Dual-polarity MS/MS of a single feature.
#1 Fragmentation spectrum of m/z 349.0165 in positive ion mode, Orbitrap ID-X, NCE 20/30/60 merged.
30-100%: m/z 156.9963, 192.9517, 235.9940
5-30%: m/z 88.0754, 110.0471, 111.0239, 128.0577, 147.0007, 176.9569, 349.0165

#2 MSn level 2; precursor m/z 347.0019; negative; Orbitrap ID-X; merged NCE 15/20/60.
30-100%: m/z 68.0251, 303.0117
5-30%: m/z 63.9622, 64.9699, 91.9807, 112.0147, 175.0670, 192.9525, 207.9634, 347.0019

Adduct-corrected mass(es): 348.0092 from 349.0165 as [M+H]+, 348.0092 from 347.0019 as [M-H]-.
Which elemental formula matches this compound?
C11H10ClFN4O4S
Identify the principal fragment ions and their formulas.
from the [M-H]- precursor, 303.0117 C10H9ClFN4O2S-; 112.0147 C3H2N3O2-; 91.9807 CH2NO2S-; 68.0251 C2H2N3-; 64.9699 HO2S-
Molecular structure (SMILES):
O=C(O)c1cn(CCNS(=O)(=O)c2ccc(F)c(Cl)c2)nn1
